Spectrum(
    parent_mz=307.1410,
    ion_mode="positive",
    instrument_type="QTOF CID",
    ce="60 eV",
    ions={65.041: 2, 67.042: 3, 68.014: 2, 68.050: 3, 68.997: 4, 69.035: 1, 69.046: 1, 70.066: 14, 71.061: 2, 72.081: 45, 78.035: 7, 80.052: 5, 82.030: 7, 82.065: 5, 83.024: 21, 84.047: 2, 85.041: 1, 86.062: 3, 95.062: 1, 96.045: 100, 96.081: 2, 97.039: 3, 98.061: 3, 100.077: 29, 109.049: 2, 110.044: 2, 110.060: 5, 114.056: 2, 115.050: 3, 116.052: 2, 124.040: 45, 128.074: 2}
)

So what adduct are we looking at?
[M+H]+
Monoisotopic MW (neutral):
306.1328
Which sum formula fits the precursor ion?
C14H19N4O4+
Label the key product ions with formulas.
124.040 C6H6NO2+; 96.045 C5H6NO+; 72.081 C4H10N+
Which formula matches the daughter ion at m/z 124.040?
C6H6NO2+
The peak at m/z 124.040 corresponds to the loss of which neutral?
C8H13N3O2
Key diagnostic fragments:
100.077 = methylene-morpholinium
Which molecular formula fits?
C14H18N4O4
Double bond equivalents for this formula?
8
Functional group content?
amide, morpholine
Any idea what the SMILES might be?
Cc1noc(C2CN(C(=O)Cc3cc(C)on3)CC(C)O2)n1
